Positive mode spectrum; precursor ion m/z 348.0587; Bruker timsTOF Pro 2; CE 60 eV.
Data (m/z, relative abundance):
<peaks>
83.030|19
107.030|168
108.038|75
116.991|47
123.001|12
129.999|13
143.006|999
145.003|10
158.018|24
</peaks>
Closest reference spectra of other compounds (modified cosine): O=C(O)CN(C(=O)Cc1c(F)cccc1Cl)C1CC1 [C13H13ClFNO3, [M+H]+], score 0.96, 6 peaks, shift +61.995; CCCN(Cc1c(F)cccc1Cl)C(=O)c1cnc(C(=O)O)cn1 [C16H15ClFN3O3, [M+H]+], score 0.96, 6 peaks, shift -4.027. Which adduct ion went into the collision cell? [M+H]+. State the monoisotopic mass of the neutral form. 347.0507. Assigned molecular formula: C13H15ClFN3O3S. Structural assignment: CC(C)(C)c1nc(NS(=O)(=O)Cc2ccc(F)c(Cl)c2)no1.
